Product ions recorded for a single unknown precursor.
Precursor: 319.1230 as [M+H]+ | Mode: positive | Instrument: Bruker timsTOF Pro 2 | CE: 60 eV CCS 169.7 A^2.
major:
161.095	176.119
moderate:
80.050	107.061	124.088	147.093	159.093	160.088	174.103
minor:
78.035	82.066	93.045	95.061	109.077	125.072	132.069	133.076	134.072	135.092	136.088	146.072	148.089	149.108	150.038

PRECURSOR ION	C15H19N4O2S+
FORMULA	C15H18N4O2S
RDBE	9
SMILES	Cc1cnc(N2CCCC2c2nc(C(=O)O)c(C)s2)nc1C
